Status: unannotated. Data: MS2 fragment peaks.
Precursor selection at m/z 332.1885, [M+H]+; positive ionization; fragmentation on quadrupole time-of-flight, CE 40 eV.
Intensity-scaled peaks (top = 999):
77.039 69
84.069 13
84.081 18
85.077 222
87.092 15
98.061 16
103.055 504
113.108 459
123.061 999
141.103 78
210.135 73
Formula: C17H22FN5O
Name: 1-{4-[1-(3-fluorophenyl)ethyl]piperazin-1-yl}-2-(1H-1,2,4-triazol-1-yl)propan-1-one
Smiles: CC(c1cccc(F)c1)N1CCN(C(=O)C(C)n2cncn2)CC1
